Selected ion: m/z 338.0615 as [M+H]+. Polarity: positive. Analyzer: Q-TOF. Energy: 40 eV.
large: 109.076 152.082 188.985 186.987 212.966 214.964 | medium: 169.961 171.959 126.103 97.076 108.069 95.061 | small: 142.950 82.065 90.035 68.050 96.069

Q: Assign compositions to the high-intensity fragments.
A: 212.966 C7H6BrN2O+, 186.987 C6H8BrN2+, 169.961 C6H5BrN+, 152.082 C7H10N3O+, 109.076 C6H9N2+
Q: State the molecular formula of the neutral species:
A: C13H16BrN5O
Q: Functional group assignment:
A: urea, pyridine, pyrazole, aryl bromide
Q: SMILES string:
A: c1(C)nc(NC(=O)NCCc2ccnn2C)ccc1Br
Q: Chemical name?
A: 1-(5-bromo-6-methylpyridin-2-yl)-3-[2-(1-methyl-1H-pyrazol-5-yl)ethyl]urea
